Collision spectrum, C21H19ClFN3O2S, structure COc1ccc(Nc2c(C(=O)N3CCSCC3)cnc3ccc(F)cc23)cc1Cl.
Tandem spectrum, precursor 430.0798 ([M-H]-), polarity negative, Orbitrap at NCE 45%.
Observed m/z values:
# Intense (above 30% of base peak)
167.015 / 355.054 / 356.062 [C18H15ClN3OS-] / 415.058 [C20H15ClFN3O2S-]
# Moderate (5-30%)
140.004 / 140.999 / 213.047 / 214.043 / 313.019 [C16H7ClFN2O2-] / 354.046 [C18H13ClN3OS-] / 370.078 [C19H17ClN3OS-]
# Faint (below 5%)
288.062 / 311.040 [C17H9ClFN2O-] / 340.030 [C17H8ClFN3O2-] / 351.086 / 382.078 [C20H14ClFN3O2-]
